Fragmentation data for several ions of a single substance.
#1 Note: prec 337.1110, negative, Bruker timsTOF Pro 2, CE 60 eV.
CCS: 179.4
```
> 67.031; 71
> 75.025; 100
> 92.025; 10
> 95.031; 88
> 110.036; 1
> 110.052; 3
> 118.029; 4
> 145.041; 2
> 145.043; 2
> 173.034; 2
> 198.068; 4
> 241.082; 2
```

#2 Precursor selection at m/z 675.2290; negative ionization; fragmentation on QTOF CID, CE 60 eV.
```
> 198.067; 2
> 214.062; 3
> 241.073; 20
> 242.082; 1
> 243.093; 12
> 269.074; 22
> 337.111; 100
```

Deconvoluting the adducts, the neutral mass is 338.1183 from 337.1110 as [M-H]-; 338.1181 from 675.2290 as [2M-H]-.
- Assigned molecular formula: C18H15FN4O2
- Assigned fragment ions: from the [M-H]- precursor, 118.029 C7H4NO-; 95.031 C6H4F-; 92.025 C4H2N3-
- Tentative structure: O=C(NCc1cccc(NC(=O)c2cccc(F)c2)c1)c1cn[nH]c1
